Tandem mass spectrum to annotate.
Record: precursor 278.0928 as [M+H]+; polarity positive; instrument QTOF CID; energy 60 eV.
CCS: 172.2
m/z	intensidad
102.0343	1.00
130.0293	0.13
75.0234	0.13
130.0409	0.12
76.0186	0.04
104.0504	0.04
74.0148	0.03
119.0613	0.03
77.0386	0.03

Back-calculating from [M+H]+, 278.0928 - 1.0073 yields a neutral mass of 277.0855 Da.
Mass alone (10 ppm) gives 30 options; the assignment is C16H11N3O2, error +1.4 ppm, RDBE 13.
Product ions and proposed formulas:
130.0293 C8H4NO+, loss of C8H8N2O
104.0504 C7H6N+, loss of C9H6N2O2
102.0343 C7H4N+, loss of C9H8N2O2
75.0234 C6H3+, loss of C10H9N3O2
74.0148 C6H2+, loss of C10H10N3O2
Fragmentation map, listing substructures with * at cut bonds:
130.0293 *C(=O)c1ccc(C#N)cc1
104.0504 *c1ccc(C#N)cc1
102.0343 *c1ccc(C#N)cc1
75.0234 *c1ccc(*)cc1
What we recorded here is 4-cyano-N-(2-oxo-2,3-dihydro-1H-indol-5-yl)benzamide, with formula C16H11N3O2 and SMILES N#Cc1ccc(C(=O)Nc2ccc3c(c2)CC(=O)N3)cc1.
